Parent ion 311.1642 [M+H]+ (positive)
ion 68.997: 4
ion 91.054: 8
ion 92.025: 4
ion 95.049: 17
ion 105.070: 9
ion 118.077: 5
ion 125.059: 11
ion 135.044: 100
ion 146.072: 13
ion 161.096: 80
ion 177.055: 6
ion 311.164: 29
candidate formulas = C20H22O3 (+0.1 ppm), C10H20F2N6O3 (+1.4 ppm), C15H23ClN4O (+2.9 ppm), C17H23FO4 (-3.6 ppm); 15 CHNOPSFCl formulas within 5 ppm
formula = C20H22O3
fragments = 177.055 C10H9O3+; 161.096 C11H13O+; 146.072 C10H10O+; 135.044 C8H7O2+; 118.077 C9H10+; 105.070 C8H9+; 95.049 C6H7O+; 91.054 C7H7+
rdbe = 10
class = Phenylpropanoids and polyketides > Linear 1,3-diarylpropanoids > Chalcones and dihydrochalcones
smiles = COc1ccc(C(=O)CC(=O)c2ccc(C(C)(C)C)cc2)cc1
name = Avobenzone
instrument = Orbitrap ID-X
collision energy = NCE 20/30/60 merged
